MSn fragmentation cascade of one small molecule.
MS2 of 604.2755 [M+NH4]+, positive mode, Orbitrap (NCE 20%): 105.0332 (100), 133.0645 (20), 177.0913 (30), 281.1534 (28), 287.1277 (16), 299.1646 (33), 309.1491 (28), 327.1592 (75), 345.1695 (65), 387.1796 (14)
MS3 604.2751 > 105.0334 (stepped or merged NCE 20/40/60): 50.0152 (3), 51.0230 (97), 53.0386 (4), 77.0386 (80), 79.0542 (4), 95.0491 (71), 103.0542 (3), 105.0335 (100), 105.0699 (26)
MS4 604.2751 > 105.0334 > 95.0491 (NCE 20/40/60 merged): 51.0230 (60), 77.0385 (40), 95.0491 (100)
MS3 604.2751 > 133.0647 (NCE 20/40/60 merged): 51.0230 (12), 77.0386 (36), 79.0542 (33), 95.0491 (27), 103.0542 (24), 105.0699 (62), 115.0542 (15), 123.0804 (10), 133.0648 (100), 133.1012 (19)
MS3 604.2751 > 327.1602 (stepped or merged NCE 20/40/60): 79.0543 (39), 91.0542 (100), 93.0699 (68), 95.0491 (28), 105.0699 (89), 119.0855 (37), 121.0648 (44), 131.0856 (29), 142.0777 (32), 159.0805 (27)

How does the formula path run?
C31H42NO11+ -(C24H37NO10)-> C7H5O+
C31H42NO11+ -(C22H33NO10)-> C9H9O+
C31H42NO11+ -(C11H19NO7)-> C20H23O4+
FORMULA: C31H38O11
SMILES: CC(=O)OC1C(=O)C2(C)C(O)CC3OCC3(OC(C)=O)C2C(OC(=O)c2ccccc2)C2(O)CC(O)C(C)=C1C2(C)C
NAME: Baccatin III
